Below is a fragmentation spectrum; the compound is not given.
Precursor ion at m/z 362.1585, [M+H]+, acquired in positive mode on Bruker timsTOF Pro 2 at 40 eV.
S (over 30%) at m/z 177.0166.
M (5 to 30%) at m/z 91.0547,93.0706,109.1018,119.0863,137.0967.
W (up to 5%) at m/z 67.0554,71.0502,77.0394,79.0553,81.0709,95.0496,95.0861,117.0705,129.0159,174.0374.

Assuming [M+H]+, what neutral mass results? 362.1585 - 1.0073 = 361.1512 Da.
Within 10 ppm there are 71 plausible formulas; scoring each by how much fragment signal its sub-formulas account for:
C12H20FN7O5 +0.6 ppm, 100%
C17H22F3NO4 +3.1 ppm, 100%
C15H19N7O4 +3.8 ppm, 100%
In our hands C17H22F3NO4 and C15H19N7O4 covered the product ions equally; we went with C17H22F3NO4 (+3.1 ppm, RDBE 6).
Can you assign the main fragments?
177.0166 C7H4F3O2+, loss of C10H19NO2
109.1018 C8H13+, loss of C9H10F3NO4
91.0547 C7H7+, loss of C10H16F3NO4
67.0554 C5H7+, loss of C12H16F3NO4
Our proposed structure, COC(=O)C(CNC(=O)c1c(C(F)(F)F)coc1C)CC1CCCC1, matches the formula C17H22F3NO4.
